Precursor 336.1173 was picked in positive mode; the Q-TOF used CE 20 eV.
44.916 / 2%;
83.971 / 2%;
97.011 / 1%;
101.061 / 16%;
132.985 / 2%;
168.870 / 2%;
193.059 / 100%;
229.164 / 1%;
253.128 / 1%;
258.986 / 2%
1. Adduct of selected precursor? [M+H]+
2. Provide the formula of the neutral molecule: C13H16F3N3O4
3. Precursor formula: C13H17F3N3O4+
4. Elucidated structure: O=C(Nc1cccn(CC(F)(F)F)c1=O)NC1(CO)CCOC1
